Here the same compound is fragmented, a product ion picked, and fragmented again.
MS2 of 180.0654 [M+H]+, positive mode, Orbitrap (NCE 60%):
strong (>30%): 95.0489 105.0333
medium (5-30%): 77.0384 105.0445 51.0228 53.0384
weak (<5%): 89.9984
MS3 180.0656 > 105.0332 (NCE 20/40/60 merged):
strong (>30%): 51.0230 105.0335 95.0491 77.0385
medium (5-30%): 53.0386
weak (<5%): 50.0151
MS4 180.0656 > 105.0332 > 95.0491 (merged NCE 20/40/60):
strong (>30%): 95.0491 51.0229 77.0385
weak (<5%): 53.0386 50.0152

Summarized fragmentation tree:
C9H10NO3+ -(C2H5NO2)-> C7H5O+
Identify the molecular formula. C9H9NO3. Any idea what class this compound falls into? Benzenoids > Benzene and substituted derivatives > Benzoic acids and derivatives. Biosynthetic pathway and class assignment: Amino acids and Peptides > Small peptides. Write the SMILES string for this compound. O=C(O)CNC(=O)c1ccccc1. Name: Hippuric acid.
